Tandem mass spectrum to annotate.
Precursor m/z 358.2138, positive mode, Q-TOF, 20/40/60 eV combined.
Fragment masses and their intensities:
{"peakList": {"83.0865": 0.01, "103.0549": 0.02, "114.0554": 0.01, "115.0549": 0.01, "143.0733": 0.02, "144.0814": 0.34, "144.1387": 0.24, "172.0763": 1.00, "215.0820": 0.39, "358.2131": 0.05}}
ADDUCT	[M+H]+
NEUTRAL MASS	357.2052
PRECURSOR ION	C20H28N3O3+
FRAGMENTS	215.0820 C12H11N2O2+; 172.0763 C11H10NO+; 144.1387 C8H18NO+; 144.0814 C10H10N+
FORMULA	C20H27N3O3
RDBE	9
GROUPS	urea, benzene ring, pyridine, morpholine
NAME	(3S)-N-[(1-methyl-2-oxo-1,2-dihydroquinolin-3-yl)methyl]-3-(2-methylpropyl)morpholine-4-carboxamide
SMILES	CC(C)CC1COCCN1C(=O)NCc1cc2ccccc2n(C)c1=O
